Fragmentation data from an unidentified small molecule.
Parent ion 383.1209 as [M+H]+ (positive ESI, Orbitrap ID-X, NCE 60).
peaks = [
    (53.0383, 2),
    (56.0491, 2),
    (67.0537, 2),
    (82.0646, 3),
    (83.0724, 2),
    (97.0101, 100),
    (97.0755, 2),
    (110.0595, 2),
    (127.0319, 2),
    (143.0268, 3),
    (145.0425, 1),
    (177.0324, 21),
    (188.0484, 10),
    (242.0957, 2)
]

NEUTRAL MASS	382.1133
PRECURSOR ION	C16H23N4O3S2+
FRAGMENTS	188.0484 C6H10N3O2S+, 97.0101 C5H5S+, 82.0646 C5H8N+
FORMULA	C16H22N4O3S2
RDBE	8
GROUPS	amide, sulfonamide, piperidine, thiophene, imidazole
NAME	1-[(1-ETHYL-1H-IMIDAZOL-4-YL)SULFONYL]-N-[(THIOPHEN-2-YL)METHYL]PIPERIDINE-4-CARBOXAMIDE
SMILES	c1ccsc1CNC(=O)C1CCN(S(=O)(=O)c2cn(CC)cn2)CC1
